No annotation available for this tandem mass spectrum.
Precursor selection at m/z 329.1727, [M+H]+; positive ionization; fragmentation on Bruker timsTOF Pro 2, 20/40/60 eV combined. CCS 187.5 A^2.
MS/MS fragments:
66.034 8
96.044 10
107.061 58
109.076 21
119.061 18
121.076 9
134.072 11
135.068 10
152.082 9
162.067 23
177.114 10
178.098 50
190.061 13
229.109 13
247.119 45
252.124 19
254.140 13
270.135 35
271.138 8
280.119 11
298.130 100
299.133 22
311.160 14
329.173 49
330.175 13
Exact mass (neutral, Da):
328.1648
Q: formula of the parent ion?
C16H21N6O2+
Base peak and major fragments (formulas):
298.130 C15H16N5O2+, 270.135 C14H16N5O+, 247.119 C12H15N4O2+, 178.098 C9H12N3O+, 107.061 C6H7N2+
The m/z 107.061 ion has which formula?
C6H7N2+
Which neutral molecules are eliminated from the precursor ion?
CH5N (methylamine) to 298.130
Which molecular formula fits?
C16H20N6O2
Rings/DBs:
10
Substructures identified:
amide; lactam; pyrazole; pyrimidine
Putative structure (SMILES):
Cc1cc(C(=O)NC2CC(=O)N(C)C2c2ccnn2C)nc(C)n1
